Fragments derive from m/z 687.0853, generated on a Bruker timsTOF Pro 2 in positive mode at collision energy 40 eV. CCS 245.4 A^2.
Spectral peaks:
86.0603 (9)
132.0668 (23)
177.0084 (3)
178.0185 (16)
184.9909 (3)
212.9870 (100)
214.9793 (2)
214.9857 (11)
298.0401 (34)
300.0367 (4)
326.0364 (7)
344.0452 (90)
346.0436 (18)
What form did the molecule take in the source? [2M+H]+
Exact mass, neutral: 343.0378
Proposed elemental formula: C15H15Cl2NO4
Product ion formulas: 344.0452 C15H16Cl2NO4+, 298.0401 C14H14Cl2NO2+, 212.9870 C10H7Cl2O+
Functional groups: carboxylic acid, amide, benzene ring, morpholine, aryl chloride
What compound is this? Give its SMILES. O=C(O)C1COCCN1C(=O)C1CC1c1ccc(Cl)c(Cl)c1
